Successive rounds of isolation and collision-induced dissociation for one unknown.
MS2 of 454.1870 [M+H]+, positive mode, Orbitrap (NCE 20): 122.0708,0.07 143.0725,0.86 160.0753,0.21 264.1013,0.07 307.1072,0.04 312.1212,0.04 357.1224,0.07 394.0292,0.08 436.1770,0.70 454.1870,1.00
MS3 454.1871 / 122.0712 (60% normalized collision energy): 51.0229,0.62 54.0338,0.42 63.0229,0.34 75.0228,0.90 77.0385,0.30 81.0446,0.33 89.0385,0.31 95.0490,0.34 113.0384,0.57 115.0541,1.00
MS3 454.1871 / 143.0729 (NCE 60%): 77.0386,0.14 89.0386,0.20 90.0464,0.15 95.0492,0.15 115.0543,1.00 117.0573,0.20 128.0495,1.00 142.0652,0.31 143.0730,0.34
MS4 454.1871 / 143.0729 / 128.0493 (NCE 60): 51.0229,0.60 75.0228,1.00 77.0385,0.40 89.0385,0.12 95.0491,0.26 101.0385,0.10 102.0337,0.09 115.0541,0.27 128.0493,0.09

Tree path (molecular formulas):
C26H24N5O3+, minus C16H15N4O3 gives C10H9N+, minus CH3 gives C9H6N+
Which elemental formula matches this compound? C26H23N5O3
Any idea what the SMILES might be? COc1ccc(NC(=O)c2cc(C)nc3cc(C)nn23)cc1OCc1ccc2ccccc2n1
